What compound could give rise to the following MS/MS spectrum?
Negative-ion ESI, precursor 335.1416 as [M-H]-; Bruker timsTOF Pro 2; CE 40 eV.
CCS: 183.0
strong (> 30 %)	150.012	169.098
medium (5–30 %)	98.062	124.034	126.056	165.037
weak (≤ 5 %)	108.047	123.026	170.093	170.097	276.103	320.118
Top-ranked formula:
C17H21FN2O4
Q: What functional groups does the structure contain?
amide; methoxy; benzene ring; pyrrolidine; aryl fluoride
Proposed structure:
COc1ccc(CC(=O)N2CC3COCCC3(C(N)=O)C2)cc1F
